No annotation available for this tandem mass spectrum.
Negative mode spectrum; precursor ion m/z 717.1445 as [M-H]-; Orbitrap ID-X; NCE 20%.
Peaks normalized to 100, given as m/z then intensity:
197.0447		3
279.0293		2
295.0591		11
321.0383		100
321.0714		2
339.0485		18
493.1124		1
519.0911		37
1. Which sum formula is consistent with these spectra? C36H30O16
2. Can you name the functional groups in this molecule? carboxylic acid; ester; phenol; benzene ring
3. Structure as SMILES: O=C(C=Cc1ccc(O)c2c1C(C(=O)OC(Cc1ccc(O)c(O)c1)C(=O)O)C(c1ccc(O)c(O)c1)O2)OC(Cc1ccc(O)c(O)c1)C(=O)O
4. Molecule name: Salvianolic acid B
